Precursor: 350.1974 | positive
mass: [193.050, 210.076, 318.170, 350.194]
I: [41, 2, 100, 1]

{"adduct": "[M+H]+", "formula": "C19H27NO5", "fragments": "318.170 C18H24NO4+; 193.050 C10H9O4+", "smiles": "O1CCOc2cc(C(=O)NCC3(OC)CCC(C)CC3)cc(OC)c21", "instrument": "Bruker timsTOF Pro 2", "collision_energy": "20 eV"}
